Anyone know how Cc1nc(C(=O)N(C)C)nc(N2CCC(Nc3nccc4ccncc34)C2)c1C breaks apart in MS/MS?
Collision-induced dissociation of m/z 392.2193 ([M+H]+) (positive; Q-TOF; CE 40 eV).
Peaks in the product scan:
122.0717:3 [C6H8N3+]  163.0986:15 [C8H11N4+]  169.0764:2 [C11H9N2+]
170.0716:32 [C10H8N3+]  174.1032:28 [C10H12N3+]  175.1016:7
181.0769:4 [C12H9N2+]  183.0794:3  195.1245:10 [C9H15N4O+]
196.0871:6 [C12H10N3+]  198.1032:100 [C12H12N3+]  207.1240:3 [C10H15N4O+]
247.1555:47 [C13H19N4O+]  319.1663:5 [C18H19N6+]  392.2191:40 [C21H26N7O+]
Ion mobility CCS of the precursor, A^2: 193.1
